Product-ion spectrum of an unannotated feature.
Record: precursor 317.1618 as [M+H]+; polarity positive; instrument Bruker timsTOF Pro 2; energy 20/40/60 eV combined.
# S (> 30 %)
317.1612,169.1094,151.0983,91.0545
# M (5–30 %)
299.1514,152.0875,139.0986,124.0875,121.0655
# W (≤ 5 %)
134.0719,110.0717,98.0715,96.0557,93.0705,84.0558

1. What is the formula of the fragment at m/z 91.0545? C7H7+
2. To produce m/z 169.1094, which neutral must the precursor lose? C9H8O2
3. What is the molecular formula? C16H20N4O3
4. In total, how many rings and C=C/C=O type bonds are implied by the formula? 9
5. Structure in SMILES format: N(C(=O)Cc1ccccc1OC)C1CCOC1c1nc(C)n[nH]1
